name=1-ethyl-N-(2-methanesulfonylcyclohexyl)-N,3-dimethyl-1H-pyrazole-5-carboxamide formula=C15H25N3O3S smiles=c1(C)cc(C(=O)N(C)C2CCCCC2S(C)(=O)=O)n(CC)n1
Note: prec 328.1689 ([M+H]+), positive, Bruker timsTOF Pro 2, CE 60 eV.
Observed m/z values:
[206.165, 5]
[191.154, 4]
[178.137, 5]
[177.139, 8]
[163.123, 8]
[152.083, 21]
[149.108, 4]
[137.108, 18]
[135.092, 5]
[124.087, 15]
[123.092, 8]
[112.112, 11]
[111.056, 7]
[109.077, 8]
[109.040, 100]
[95.061, 27]
[83.061, 4]
[82.052, 9]
[81.070, 10]
[79.054, 4]
CCS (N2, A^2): 175.7
